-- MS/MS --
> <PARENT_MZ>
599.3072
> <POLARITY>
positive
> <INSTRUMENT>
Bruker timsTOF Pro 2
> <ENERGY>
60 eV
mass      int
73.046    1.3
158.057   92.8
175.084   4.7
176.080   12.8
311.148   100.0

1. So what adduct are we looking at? [2M+Na]+
2. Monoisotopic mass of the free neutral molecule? 288.1586
3. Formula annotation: C15H20N4O2
4. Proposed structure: Cc1cc(C)n(CC(=O)NCc2c(C)cc(C)[nH]c2=O)n1
